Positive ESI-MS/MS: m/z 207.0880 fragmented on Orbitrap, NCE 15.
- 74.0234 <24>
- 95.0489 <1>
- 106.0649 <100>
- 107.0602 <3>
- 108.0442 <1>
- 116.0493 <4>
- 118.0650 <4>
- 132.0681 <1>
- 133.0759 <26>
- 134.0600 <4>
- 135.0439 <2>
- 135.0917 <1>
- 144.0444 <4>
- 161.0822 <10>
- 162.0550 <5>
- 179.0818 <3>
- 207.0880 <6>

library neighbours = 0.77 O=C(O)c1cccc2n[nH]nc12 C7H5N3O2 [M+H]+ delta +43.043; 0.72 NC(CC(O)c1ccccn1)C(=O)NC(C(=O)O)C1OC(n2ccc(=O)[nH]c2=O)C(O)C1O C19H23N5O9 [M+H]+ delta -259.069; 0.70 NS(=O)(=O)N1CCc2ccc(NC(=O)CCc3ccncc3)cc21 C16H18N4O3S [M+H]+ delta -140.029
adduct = [M+H]+
formula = C9H10N4O2
fragments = 162.0550 C9H8NO2+, 161.0822 C8H9N4+, 144.0444 C9H6NO+, 134.0600 C8H8NO+, 118.0650 C8H8N+, 116.0493 C8H6N+, 74.0234 C2H4NO2+
neutral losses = CH2O2 (formic acid (or H2O + CO)) to 161.0822
rdbe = 7
groups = carboxylic acid, primary amine, benzene ring
smiles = [N-]=[N+]=Nc1ccc(CC(N)C(=O)O)cc1
name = 4-Azido-L-phenylalanine
